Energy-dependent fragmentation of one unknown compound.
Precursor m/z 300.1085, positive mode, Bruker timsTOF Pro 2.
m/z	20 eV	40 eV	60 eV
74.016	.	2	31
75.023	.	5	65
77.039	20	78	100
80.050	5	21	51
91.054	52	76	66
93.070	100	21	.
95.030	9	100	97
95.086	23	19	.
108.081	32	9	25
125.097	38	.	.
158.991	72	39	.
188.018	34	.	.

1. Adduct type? [M+H]+
2. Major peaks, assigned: 188.018 C7H7FNO2S+, 158.991 C6H4FO2S+, 125.097 C8H13O+, 108.081 C7H10N+, 95.086 C7H11+, 95.030 C6H4F+, 93.070 C7H9+, 91.054 C7H7+
3. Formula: C14H18FNO3S
4. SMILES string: N(C1CC(OC)C12CCC2)S(=O)(=O)c1ccccc1F
